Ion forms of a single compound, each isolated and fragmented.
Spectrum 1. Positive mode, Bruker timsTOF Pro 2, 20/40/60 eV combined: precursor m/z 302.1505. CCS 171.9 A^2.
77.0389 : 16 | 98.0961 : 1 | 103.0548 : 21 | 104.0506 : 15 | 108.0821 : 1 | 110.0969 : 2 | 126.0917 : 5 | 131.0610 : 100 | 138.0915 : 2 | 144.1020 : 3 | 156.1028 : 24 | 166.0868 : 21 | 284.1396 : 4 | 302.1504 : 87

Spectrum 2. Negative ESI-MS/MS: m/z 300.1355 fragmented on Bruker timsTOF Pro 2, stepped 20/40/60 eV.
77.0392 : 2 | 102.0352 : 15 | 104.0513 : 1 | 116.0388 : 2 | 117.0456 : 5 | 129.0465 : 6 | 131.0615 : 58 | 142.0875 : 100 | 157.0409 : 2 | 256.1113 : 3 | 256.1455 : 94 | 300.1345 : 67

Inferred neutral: 301.1432 from 302.1505 as [M+H]+, 301.1428 from 300.1355 as [M-H]-
1. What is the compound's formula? C16H19N3O3
2. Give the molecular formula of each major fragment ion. from the [M-H]- precursor, 256.1455 C15H18N3O-, 142.0875 C7H12NO2-, 131.0615 C8H7N2-, 129.0465 C8H5N2-, 102.0352 C7H4N-
3. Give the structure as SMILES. CC1C(C(=O)O)CCCN1C(=O)Cn1ncc2ccccc21
4. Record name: rac-(2R,3R)-1-[2-(1H-indazol-1-yl)acetyl]-2-methylpiperidine-3-carboxylic acid
